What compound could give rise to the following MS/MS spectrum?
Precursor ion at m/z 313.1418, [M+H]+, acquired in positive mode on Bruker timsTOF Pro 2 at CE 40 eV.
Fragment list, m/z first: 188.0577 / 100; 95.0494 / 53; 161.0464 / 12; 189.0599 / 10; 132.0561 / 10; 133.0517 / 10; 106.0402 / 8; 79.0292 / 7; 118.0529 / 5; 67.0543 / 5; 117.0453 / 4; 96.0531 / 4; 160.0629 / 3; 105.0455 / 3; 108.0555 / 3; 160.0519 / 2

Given [M+H]+, one obtains M = 313.1418 - 1.0073 = 312.1345 Da.
Accurate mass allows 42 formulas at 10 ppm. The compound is C15H16N6O2 (+3.4 ppm, 11 rings plus double bonds).
Given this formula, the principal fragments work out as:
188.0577 C8H6N5O+, loss of C7H11NO
160.0629 C7H6N5+, loss of C8H11NO2
95.0494 C6H7O+, loss of C9H10N6O
79.0292 C4H3N2+, loss of C11H14N4O2
67.0543 C5H7+, loss of C10H10N6O2
Fragmentation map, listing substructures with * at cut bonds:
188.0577 *C(=O)Nc1cnn(-c2ncccn2)c1
160.0629 *Nc1cnn(-c2ncccn2)c1
95.0494 *C(C)c1ccco1
79.0292 *c1ncccn1
Conclusion: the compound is CC(c1ccco1)N(C)C(=O)Nc1cnn(-c2ncccn2)c1, formula C15H16N6O2.
Some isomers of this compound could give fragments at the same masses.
